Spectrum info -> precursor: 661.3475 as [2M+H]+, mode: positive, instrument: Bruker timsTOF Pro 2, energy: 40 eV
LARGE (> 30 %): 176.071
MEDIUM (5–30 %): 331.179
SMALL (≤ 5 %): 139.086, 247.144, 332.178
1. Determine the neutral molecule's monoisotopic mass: 330.1692
2. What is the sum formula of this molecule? C17H22N4O3
3. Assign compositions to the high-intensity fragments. 176.071 C10H10NO2+
4. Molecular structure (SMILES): CCC(=O)Nc1cccc(C(=O)NC(c2nc(C)no2)C(C)C)c1
